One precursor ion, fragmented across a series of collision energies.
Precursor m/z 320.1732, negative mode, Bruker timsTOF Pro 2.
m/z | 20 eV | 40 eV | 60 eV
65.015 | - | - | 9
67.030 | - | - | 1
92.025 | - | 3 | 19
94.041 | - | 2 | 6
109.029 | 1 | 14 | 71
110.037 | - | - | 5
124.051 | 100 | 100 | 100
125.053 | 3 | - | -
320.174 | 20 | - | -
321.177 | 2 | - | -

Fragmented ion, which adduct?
[M-H]-
Give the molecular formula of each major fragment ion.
124.051 C5H6N3O-; 92.025 C4H2N3-
From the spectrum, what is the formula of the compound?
C15H23N5O3
Output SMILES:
COc1nccc(NC(=O)NCC2(C(=O)N(C)C)CCCC2)n1
Which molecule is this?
1-({[(2-methoxypyrimidin-4-yl)carbamoyl]amino}methyl)-N,N-dimethylcyclopentane-1-carboxamide
